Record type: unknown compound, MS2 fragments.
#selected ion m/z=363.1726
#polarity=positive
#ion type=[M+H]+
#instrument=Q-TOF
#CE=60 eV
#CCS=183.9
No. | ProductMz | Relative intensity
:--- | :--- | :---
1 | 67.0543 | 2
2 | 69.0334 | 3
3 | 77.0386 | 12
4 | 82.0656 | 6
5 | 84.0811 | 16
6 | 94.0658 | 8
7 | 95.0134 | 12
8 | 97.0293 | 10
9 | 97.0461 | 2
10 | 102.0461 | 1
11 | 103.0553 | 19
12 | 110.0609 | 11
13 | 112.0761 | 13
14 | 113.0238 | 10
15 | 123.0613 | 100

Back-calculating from [M+H]+, 363.1726 - 1.0073 yields a neutral mass of 362.1653 Da.
Formula: C19H23FN2O4, +3.1 ppm, RDBE 9 (one of 76 candidates at 10 ppm).
Taking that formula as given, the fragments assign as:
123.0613 C8H8F+, loss of C11H16N2O4
113.0238 C5H5O3+, loss of C14H19FN2O
112.0761 C6H10NO+, loss of C13H14FNO3
84.0811 C5H10N+, loss of C14H14FNO4; tetrahydropyridinium (piperidine type)
82.0656 C5H8N+, loss of C14H16FNO4
77.0386 C6H5+, loss of C13H19FN2O4; phenyl
69.0334 C4H5O+, loss of C15H19FN2O3
Portions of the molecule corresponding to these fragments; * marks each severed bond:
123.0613 *Cc1ccc(C)c(F)c1
113.0238 *C(=O)C1(C(=O)O)CC1
84.0811 *C1CCN(*)CC1
82.0656 *C1CCN(*)CC1
We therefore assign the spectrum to Cc1ccc(CNC(=O)C2CCN(C(=O)C3(C(=O)O)CC3)CC2)cc1F, a compound of formula C19H23FN2O4.
